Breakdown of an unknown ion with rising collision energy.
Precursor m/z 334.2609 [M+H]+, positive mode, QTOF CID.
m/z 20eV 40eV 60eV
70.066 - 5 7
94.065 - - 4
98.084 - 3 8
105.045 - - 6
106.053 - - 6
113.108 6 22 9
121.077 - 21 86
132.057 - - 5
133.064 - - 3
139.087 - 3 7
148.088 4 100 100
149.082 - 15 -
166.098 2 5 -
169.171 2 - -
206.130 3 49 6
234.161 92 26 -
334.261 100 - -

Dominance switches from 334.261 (C18H32N5O+) to 148.088 (C8H10N3+) across the collision energy range.
FRAGMENTS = 234.161 C13H20N3O+; 206.130 C11H16N3O+; 148.088 C8H10N3+; 121.077 C7H9N2+; 113.108 C6H13N2+
FORMULA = C18H31N5O
SMILES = CN1CCN(CCC(C)(C)NC(=O)c2cc(N(C)C)ccn2)CC1
